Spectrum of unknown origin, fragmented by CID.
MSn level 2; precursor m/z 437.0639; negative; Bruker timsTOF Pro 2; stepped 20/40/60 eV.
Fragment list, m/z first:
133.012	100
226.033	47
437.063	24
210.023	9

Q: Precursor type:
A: [M-H]-
Q: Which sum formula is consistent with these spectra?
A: C22H18N2O4S2
Q: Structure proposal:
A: Cc1ccc(S(C)(=O)=O)cc1NC(=O)c1sc(-c2ccco2)nc1-c1ccccc1
